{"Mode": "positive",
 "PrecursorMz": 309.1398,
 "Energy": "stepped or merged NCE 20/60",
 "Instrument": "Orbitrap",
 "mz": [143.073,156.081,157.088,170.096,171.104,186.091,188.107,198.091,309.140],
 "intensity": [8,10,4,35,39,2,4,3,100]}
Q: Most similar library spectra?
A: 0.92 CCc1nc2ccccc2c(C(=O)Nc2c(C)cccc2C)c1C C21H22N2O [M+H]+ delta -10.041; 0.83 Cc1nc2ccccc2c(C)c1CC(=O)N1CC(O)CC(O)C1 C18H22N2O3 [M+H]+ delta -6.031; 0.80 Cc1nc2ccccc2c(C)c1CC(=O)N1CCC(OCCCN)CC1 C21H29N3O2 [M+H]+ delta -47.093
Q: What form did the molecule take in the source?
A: [M+H]+
Q: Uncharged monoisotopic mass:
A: 308.1325
Q: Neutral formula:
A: C19H17FN2O
Q: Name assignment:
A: 2-ethyl-N-(4-fluorophenyl)-3-methylquinoline-4-carboxamide
Q: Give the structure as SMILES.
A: c1cc(F)ccc1NC(=O)c1c(C)c(CC)nc2ccccc12
